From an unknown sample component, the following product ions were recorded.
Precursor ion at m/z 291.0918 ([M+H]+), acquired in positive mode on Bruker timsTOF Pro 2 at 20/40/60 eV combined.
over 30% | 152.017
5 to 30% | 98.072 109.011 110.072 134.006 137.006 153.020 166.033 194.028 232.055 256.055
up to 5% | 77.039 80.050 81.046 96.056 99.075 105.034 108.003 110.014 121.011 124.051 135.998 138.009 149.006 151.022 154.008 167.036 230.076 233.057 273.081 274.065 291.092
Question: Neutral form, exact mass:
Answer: 290.0837
Question: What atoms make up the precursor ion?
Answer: C13H15N4O2S+
Question: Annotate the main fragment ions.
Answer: 166.033 C8H8NOS+, 152.017 C7H6NOS+, 137.006 C7H5OS+, 109.011 C6H5S+, 98.072 C4H8N3+
Question: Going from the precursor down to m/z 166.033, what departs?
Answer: C5H7N3O
Question: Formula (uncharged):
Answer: C13H14N4O2S
Question: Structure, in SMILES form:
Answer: c1(C(=O)Nc2ccn(C)n2)ccccc1SCC(N)=O
